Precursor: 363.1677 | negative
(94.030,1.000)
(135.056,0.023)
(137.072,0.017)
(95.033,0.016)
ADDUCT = [M+HCOO]-
FORMULA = C16H22N4O3
FRAGMENTS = 94.030 C5H4NO-
RDBE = 8
SMILES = Cc1noc(C)c1CC(C)NC(=O)NCCOc1cccnc1
INSTRUMENT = Bruker timsTOF Pro 2
COLLISION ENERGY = 40 eV
CCS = 187.7
